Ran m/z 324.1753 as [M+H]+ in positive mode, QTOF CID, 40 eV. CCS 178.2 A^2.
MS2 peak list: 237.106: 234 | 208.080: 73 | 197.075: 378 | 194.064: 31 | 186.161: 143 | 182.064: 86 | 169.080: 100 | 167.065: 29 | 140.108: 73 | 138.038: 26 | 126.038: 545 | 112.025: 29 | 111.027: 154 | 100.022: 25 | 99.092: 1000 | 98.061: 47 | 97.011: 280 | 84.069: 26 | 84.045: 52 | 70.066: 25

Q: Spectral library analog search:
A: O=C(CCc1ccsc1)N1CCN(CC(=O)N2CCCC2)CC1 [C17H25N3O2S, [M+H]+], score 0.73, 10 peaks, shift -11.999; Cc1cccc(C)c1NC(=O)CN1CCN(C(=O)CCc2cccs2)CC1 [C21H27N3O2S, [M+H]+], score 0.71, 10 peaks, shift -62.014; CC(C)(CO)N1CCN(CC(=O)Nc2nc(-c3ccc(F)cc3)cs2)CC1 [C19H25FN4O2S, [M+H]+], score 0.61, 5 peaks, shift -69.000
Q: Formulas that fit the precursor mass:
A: C13H24ClF2N5 (-2.5 ppm), C12H25N3O7 (-3.8 ppm), C8H21F4N7O2 (-3.9 ppm), C16H25N3O2S (+3.9 ppm); 27 CHNOPSFCl formulas within 10 ppm
Q: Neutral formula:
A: C16H25N3O2S
Q: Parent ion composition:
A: C16H26N3O2S+
Q: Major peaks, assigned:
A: 237.106 C12H17N2OS+; 197.075 C9H13N2OS+; 126.038 C6H8NS+; 99.092 C5H11N2+; 97.011 C5H5S+
Q: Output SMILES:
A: CC(C)NC(=O)CN1CCN(C(=O)CCc2ccsc2)CC1
